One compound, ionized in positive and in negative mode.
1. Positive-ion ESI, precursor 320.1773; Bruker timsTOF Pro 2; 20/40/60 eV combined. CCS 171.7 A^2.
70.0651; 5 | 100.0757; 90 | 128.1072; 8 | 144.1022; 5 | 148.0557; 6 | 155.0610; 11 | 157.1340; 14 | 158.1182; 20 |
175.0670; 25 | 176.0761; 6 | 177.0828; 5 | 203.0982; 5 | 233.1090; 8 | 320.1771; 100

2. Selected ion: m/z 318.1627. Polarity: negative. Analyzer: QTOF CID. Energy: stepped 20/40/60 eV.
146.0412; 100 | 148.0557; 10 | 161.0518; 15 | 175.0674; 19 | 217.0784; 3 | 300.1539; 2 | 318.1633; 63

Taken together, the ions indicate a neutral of 319.1700 from 320.1773 as [M+H]+; 319.1700 from 318.1627 as [M-H]-.
{"formula": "C17H22FN3O2", "fragments": "from the [M-H]- precursor, 175.0674 C10H8FN2-, 161.0518 C9H6FN2-, 148.0557 C9H7FN-, 146.0412 C9H5FN-", "smiles": "CC(O)(CNc1ccnc2c(F)cccc12)CN1CCOCC1", "name": "1-[(8-fluoroquinolin-4-yl)amino]-2-methyl-3-(morpholin-4-yl)propan-2-ol"}
